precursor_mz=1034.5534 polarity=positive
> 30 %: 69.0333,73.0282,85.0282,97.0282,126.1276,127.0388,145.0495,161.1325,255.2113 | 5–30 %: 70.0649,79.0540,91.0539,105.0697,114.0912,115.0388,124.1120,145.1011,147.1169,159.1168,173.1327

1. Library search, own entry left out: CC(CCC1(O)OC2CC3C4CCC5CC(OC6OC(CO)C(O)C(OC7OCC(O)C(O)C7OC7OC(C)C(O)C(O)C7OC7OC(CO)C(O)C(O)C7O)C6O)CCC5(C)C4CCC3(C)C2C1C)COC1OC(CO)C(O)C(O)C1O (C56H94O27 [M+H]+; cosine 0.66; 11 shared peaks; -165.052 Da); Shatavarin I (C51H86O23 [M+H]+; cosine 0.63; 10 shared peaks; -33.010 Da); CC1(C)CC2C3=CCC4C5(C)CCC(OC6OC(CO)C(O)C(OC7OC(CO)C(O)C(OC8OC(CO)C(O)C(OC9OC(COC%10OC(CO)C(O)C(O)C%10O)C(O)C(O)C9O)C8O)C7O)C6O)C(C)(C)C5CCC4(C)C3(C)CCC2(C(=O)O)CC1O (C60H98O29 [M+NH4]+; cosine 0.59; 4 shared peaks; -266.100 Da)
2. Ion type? [M+H]+
3. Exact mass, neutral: 1033.5458
4. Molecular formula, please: C50H83NO21
5. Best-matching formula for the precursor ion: C50H84NO21+
6. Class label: Steroidal glycosides
7. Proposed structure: CC1CCC2(NC1)OC1CC3C4CCC5CC(OC6OC(CO)C(OC7OC(CO)C(O)C(OC8OCC(O)C(O)C8O)C7OC7OC(CO)C(O)C(O)C7O)C(O)C6O)CCC5(C)C4CCC3(C)C1C2C
8. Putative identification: Tomatine
9. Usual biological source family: Solanaceae
10. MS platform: Orbitrap ID-X
11. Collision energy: NCE 20/45/60 merged
